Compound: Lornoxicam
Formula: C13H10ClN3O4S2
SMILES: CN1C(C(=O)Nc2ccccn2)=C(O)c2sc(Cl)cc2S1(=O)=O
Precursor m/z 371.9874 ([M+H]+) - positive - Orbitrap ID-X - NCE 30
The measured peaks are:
95.0599 ... 100, 96.0439 ... 2, 121.0392 ... 83, 162.0657 ... 7, 164.0815 ... 17, 177.9542 ... 3, 187.9928 ... 5, 203.9336 ... 2, 233.9440 ... 3.
